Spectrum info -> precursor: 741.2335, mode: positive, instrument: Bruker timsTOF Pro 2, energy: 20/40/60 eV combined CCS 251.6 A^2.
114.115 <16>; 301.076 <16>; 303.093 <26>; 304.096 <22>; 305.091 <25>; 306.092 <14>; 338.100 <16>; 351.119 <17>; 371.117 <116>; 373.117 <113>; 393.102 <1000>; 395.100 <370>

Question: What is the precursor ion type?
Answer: [2M+H]+
Question: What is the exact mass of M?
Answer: 370.1118
Question: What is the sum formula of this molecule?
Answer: C17H23ClN2O3S
Question: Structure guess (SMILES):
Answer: O=C(C1CC1)N1CCN(S(=O)(=O)c2c(C)cccc2Cl)C(C)(C)C1
